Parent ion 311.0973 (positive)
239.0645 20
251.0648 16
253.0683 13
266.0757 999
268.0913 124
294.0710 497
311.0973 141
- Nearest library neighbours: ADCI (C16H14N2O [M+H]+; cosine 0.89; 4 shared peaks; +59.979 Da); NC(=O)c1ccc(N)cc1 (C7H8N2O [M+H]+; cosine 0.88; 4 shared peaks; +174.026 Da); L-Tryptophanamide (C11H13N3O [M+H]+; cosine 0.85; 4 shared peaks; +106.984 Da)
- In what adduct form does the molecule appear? [M+H]+
- Formula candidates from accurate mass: C12H17ClF2N2O3 (+1.4 ppm), C10H19ClF4N2S (+2.1 ppm), C12H22O5S2 (-2.7 ppm), C10H16F2N4O3S (-3.5 ppm), C16H14N4OS (+3.8 ppm); 29 CHNOPSFCl formulas within 5 ppm
- Elemental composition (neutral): C16H14N4OS
- Formula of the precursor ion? C16H15N4OS+
- Molecular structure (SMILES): C1Cc2nc(SCC(N)=O)c(C#N)c(-c3cccnc3)c2C1
- Instrument: Orbitrap ID-X
- Energy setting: NCE 30%
